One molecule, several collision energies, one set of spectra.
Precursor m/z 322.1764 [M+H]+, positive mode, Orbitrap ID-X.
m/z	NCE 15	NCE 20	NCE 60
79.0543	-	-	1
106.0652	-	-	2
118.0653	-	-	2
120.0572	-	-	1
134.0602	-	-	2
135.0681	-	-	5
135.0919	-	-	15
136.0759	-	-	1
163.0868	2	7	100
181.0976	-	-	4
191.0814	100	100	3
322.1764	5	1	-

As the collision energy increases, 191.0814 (C10H11N2O2+) gives way to 163.0868 (C9H11N2O+) as the dominant ion.
Question: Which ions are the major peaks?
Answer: 191.0814 C10H11N2O2+; 163.0868 C9H11N2O+; 135.0919 C8H11N2+
Question: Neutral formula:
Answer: C16H23N3O4
Question: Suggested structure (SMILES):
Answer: CCC(C)C(NC(=O)Cn1nc2c(cc1=O)CCCC2)C(=O)O
